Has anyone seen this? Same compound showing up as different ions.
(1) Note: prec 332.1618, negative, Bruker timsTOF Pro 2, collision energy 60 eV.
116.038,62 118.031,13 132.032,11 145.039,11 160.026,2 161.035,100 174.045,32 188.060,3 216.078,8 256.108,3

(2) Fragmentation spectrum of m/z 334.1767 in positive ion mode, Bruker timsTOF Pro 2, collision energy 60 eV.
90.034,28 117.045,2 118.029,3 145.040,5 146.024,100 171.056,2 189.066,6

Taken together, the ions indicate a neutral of 333.1691 from 332.1618 as [M-H]-; 333.1694 from 334.1767 as [M+H]+.
Formula: C17H23N3O4
Fragments: from the [M+H]+ precursor, 189.066 C10H9N2O2+, 145.040 C8H5N2O+
Smiles: COCC1CC(OC)CN1c1nc2ccccc2c(=O)n1CCO
